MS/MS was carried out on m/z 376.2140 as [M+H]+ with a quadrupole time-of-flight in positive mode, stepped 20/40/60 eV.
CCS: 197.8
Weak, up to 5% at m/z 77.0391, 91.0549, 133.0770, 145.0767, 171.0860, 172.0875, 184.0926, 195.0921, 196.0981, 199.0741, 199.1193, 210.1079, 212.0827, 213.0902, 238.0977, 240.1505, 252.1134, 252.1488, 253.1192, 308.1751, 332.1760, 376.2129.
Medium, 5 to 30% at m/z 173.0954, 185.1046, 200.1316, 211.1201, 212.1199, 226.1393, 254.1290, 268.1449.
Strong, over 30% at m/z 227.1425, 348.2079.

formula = C22H25N5O
smiles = N(C(=O)CCC1(CCC#C)N=N1)c1cccc(-c2cn3c(n2)C(C)CCC3)c1
